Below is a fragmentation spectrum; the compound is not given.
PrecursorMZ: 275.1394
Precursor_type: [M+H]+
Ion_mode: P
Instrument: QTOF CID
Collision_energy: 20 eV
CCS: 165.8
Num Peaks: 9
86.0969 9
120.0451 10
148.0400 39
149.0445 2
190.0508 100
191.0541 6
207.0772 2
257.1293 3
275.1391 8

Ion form [M+H]+; neutral M computed as 275.1394 - 1.0073 = 274.1321.
My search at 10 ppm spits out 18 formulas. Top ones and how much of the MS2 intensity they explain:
C8H18N8OS -1.1 ppm, 95%
C15H18N2O3 +1.4 ppm, 95%
C10H19ClN6O +4.5 ppm, 90%
C9H19N6O2P +5.2 ppm, 73%
C8H15FN8O2 +7.0 ppm, 73%
Rather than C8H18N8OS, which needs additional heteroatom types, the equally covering C15H18N2O3 is selected (+1.4 ppm, RDBE 8).
Formulas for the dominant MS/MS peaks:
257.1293 C15H17N2O2+, loss of water (H2O)
190.0508 C10H8NO3+, loss of C5H11N
148.0400 C8H6NO2+, loss of C7H13NO
120.0451 C7H6NO+, loss of C8H13NO2
86.0969 C5H12N+, loss of C10H7NO3
Fragmentation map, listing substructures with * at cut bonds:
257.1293 *c1ccccc1NC(=O)C(*)CC(=O)NCC1(C)CC1
190.0508 *C(=O)CC1Oc2ccccc2NC1=O
148.0400 *C1Oc2ccccc2NC1=O
120.0451 *C(=O)Nc1ccccc1*
Conclusion: N-[(1-methylcyclopropyl)methyl]-2-(3-oxo-3,4-dihydro-2H-1,4-benzoxazin-2-yl)acetamide, C15H18N2O3, CC1(CNC(=O)CC2Oc3ccccc3NC2=O)CC1.
